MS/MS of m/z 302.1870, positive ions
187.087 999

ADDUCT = [M+H]+
FORMULA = C17H23N3O2
FRAGMENTS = 187.087 C11H11N2O+
RDBE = 8
NAME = {[3-(4-methoxyphenyl)-1H-pyrazol-4-yl]methyl}[(oxan-3-yl)methyl]amine
SMILES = COc1ccc(-c2n[nH]cc2CNCC2CCCOC2)cc1
INSTRUMENT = Bruker timsTOF Pro 2
COLLISION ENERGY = 20 eV
CCS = 169.8
